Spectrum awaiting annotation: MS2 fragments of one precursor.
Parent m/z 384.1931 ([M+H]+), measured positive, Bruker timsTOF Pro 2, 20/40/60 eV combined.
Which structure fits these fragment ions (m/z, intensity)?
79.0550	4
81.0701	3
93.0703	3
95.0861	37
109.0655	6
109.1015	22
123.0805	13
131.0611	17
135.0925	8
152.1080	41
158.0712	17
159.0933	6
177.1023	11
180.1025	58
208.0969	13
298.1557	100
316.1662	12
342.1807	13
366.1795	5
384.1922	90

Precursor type [M+H]+; M(neutral) = 384.1931 - 1.0073 = 383.1858 Da.
We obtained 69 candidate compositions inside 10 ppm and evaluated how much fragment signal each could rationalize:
C14H25N9O2S +1.6 ppm, 96%
C19H22FN7O -3.0 ppm, 95%
C21H25N3O4 +3.4 ppm, 100%
C16H26ClN7O2 +5.7 ppm, 100%
C15H26N7O3P +6.1 ppm, 100%
Tied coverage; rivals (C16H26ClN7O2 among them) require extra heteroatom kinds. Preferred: C21H25N3O4, +3.4 ppm, RDBE 11.
Formulas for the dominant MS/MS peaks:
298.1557 C17H20N3O2+, loss of C4H6O2
180.1025 C10H14NO2+, loss of C11H12N2O2
158.0712 C9H8N3+, loss of C12H18O4
152.1080 C9H14NO+, loss of C12H12N2O3
131.0611 C8H7N2+, loss of C13H19NO4
109.1015 C8H13+, loss of C13H13N3O4
95.0861 C7H11+, loss of C14H15N3O4
Fragmentation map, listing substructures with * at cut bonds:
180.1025 *CN1C(=O)CC2(CCCCC2)C1=O
95.0861 *CC1(*)CCCCC1
Our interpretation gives 2-[2-(2-methyl-4-oxo-2,3,4,5-tetrahydro-1H-1,5-benzodiazepin-1-yl)-2-oxoethyl]-2-azaspiro[4.5]decane-1,3-dione (C21H25N3O4): CC1CC(=O)Nc2ccccc2N1C(=O)CN1C(=O)CC2(CCCCC2)C1=O
